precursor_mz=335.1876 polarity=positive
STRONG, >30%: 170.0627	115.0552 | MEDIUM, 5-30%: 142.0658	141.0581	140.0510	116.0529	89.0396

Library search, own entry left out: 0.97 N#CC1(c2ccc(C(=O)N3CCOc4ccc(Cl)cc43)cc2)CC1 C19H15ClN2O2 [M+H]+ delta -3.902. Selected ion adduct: [M+H]+. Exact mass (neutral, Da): 334.1794. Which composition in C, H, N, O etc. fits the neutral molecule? C20H22N4O. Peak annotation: 170.0627 C11H8NO+; 142.0658 C10H8N+; 115.0552 C9H7+. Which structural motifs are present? amide; nitrile; benzene ring; piperidine; imidazole. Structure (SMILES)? Cn1ccnc1C1CCCN(C(=O)c2ccc(C3(C#N)CC3)cc2)C1. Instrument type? Bruker timsTOF Pro 2. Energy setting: 60 eV.
